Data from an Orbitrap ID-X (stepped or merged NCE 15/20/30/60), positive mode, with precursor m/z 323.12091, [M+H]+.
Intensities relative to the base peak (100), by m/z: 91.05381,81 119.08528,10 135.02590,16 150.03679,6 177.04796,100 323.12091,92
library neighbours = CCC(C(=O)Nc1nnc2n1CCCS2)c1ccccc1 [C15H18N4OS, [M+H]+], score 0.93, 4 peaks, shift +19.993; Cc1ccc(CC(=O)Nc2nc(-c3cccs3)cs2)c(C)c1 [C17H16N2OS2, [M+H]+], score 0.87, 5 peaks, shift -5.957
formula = C19H18N2OS
fragments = 177.04796 C9H9N2S+, 119.08528 C9H11+, 91.05381 C7H7+
smiles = CCC(C(=O)Nc1nc(-c2ccccc2)cs1)c1ccccc1
